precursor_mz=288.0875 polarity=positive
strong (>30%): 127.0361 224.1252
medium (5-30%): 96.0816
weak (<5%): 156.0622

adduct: [M+H]+
neutral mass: 287.0792
formula: C13H15F2NO2S
fragments: 127.0361 C7H5F2+; 96.0816 C6H10N+
rdbe: 6
groups: sulfonamide, benzene ring, piperidine, pyrrolidine, aryl fluoride
smiles: O=S(=O)(Cc1c(F)cccc1F)N1CC2CCC1C2
instrument: Bruker timsTOF Pro 2
collision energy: 20 eV
